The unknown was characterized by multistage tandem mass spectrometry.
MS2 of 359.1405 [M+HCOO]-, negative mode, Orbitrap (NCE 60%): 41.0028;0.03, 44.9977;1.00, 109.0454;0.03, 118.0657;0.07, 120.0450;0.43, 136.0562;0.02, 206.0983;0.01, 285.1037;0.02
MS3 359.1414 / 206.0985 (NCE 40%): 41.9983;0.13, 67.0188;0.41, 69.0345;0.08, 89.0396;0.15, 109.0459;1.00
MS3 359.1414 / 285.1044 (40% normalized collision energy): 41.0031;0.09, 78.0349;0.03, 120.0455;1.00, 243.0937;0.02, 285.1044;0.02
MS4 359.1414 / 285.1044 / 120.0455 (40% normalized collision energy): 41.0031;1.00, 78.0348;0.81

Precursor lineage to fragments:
C19H20FN2O4-, minus C7H7NO3 gives C12H13FNO-
C19H20FN2O4-, minus C3H6O2 gives C16H14FN2O2-, minus C9H8FNO gives C7H6NO-
Formula: C18H19FN2O2
Smiles: Cc1ccc(CNC(=O)C2CCOC2c2ccncc2)cc1F
